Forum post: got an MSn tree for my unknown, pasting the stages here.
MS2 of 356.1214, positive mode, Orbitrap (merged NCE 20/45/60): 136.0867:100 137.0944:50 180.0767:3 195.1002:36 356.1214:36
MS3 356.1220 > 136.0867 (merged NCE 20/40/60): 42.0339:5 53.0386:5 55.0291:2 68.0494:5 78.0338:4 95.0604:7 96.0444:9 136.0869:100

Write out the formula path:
C16H17F3N3O3+ -(C9H7F3O3)-> C7H10N3+
By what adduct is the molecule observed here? [M+H]+. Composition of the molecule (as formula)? C16H16F3N3O3. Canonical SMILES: COC(=O)C1CCc2nnc(COc3cccc(C(F)(F)F)c3)n2C1.
